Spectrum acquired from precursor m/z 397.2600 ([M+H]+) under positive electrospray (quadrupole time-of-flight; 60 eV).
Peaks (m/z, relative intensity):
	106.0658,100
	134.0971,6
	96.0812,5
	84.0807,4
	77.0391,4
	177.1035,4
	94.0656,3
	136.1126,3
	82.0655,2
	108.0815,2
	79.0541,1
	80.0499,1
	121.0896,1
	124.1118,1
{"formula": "C23H32N4O2", "smiles": "C1(n2c(C)ccc2C)CCN(C(=O)NCc2ccc(NC(=O)C(C)C)cc2)CC1"}
